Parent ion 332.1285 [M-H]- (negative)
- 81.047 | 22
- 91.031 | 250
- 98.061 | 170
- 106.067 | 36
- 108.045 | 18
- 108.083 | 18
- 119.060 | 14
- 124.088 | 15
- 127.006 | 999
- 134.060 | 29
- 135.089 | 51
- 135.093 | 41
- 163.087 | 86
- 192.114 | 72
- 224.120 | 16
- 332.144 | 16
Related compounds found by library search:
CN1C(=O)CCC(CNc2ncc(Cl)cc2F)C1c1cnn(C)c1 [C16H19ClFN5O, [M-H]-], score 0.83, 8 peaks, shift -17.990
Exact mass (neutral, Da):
333.1356
Formula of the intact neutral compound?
C16H20ClN5O
Identify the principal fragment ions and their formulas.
127.006 C5H4ClN2-, 98.061 C5H8NO-, 91.031 C5H3N2-
Annotation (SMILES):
CN1C(=O)CCC(CNc2ccncc2Cl)C1c1cnn(C)c1
Instrument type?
Bruker timsTOF Pro 2
Collision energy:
40 eV
Collision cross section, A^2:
178.5
